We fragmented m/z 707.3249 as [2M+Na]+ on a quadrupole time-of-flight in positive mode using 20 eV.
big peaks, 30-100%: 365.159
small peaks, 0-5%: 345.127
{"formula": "C18H22N4O3", "precursor_ion": "C36H44N8NaO6+"}
